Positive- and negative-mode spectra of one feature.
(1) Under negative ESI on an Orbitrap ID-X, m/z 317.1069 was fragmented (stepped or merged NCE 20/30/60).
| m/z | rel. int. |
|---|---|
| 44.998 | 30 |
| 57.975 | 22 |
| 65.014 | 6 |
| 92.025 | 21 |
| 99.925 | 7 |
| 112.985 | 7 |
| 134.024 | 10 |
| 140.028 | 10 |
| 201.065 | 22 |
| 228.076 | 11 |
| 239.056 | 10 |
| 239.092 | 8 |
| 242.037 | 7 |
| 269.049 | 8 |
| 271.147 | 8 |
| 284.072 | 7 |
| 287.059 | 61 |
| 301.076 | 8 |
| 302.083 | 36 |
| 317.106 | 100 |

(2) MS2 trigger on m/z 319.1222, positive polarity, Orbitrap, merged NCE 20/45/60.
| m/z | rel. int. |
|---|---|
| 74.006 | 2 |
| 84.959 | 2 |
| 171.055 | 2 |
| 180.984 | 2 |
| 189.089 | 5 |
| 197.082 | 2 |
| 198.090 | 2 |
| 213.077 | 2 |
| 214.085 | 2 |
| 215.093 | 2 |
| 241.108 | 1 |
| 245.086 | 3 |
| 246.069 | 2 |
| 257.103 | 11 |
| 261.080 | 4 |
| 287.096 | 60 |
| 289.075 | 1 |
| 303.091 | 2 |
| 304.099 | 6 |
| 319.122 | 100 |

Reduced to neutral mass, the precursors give 318.1142 from 317.1069 as [M-H]-; 318.1149 from 319.1222 as [M+H]+.
Which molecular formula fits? C15H18N4O2S
Annotate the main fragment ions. from the [M-H]- precursor, 302.083 C14H14N4O2S-; 301.076 C14H13N4O2S-; 287.059 C13H11N4O2S-; 269.049 C13H9N4OS-; 140.028 C5H6N3S-
Which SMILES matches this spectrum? COc1ccc(NC(C)=O)cc1Nc1nc(SC)ncc1C
